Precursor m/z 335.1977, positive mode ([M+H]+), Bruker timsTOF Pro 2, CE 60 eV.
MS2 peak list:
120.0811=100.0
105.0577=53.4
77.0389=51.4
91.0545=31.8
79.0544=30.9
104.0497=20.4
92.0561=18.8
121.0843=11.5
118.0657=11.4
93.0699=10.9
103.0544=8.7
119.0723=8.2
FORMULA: C18H26N2O4
GROUPS: ester; amide; aniline nitrogen; benzene ring
SMILES: CCOC(=O)CN(CC1CCCO1)C(=O)c1cccc(N(C)C)c1
